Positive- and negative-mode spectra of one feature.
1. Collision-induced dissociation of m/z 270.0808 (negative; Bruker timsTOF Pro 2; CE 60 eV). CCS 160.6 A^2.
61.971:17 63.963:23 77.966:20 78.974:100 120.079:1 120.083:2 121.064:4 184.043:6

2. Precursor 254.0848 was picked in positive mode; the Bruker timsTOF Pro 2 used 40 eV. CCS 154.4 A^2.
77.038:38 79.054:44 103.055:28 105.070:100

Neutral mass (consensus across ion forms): 271.0881 from 270.0808 as [M-H]-; 271.0881 from 254.0848 as [M+H-H2O]+
{"formula": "C12H17NO4S", "fragments": "from the [M+H-H2O]+ precursor, 105.070 C8H9+; 103.055 C8H7+; 77.038 C6H5+", "smiles": "c1cc(C)cc(S(=O)(=O)NCCCC(=O)O)c1C", "name": "4-(2,5-dimethylbenzenesulfonamido)butanoic acid"}
